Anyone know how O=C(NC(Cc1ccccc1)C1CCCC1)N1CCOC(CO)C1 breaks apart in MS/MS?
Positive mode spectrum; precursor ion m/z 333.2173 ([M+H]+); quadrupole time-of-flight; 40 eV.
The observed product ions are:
MZ,norm. int.,ion
118.0870,1000,C5H12NO2+
91.0549,526,C7H7+
100.0763,242,C5H10NO+
74.0604,172,C3H8NO+
88.0758,87,C4H10NO+
105.0706,53,C8H9+
144.0662,37,C6H10NO3+
95.0859,27,C7H11+
70.0654,26,C4H8N+
82.0653,25,C5H8N+
81.0702,21,C6H9+
CCS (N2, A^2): 176.5
